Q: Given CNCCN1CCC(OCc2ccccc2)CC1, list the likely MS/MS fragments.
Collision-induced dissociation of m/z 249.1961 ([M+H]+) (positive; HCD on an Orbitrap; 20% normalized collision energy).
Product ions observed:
- 58.0652 7 (C3H8N+)
- 84.0809 4 (C5H10N+)
- 91.0545 4 (C7H7+)
- 192.1387 11 (C12H18NO+)
- 218.1545 100 (C14H20NO+)
- 249.1967 49 (C15H25N2O+)
